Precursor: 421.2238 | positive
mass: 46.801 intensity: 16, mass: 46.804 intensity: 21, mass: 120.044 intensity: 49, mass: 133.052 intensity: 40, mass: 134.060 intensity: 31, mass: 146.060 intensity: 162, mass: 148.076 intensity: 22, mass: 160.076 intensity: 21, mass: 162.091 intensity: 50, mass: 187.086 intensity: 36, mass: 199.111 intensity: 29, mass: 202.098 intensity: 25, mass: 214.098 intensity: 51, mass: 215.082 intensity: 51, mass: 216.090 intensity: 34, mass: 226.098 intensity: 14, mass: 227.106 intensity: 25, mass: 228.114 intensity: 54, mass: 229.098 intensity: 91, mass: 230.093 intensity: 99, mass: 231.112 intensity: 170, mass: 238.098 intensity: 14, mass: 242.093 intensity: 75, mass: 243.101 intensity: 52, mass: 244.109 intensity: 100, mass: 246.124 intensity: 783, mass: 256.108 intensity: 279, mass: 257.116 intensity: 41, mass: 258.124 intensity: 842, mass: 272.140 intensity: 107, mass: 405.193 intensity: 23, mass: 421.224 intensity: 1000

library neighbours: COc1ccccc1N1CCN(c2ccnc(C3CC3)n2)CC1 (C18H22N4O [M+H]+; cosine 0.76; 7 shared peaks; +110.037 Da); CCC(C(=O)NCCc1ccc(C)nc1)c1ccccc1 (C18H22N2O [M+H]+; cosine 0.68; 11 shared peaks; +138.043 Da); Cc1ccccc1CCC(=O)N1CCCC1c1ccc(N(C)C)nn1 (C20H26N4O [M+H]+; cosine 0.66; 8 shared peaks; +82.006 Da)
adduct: [M+H]+
candidate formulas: C24H28N4O3 (+0.9 ppm), C16H29F5N4O3 (+1.3 ppm), C21H29FN4O4 (-1.8 ppm); 53 CHNOPSFCl formulas within 5 ppm
formula: C24H28N4O3
fragments: 258.124 C14H16N3O2+, 256.108 C14H14N3O2+, 246.124 C13H16N3O2+, 231.112 C13H15N2O2+, 146.060 C9H8NO+
class: Organoheterocyclic compounds > Diazinanes > Piperazines
smiles: COc1cc2nc(C3CC3)nc(N3CCN(c4ccccc4OC)CC3)c2cc1OC
instrument: Orbitrap ID-X
collision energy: merged NCE 20/60
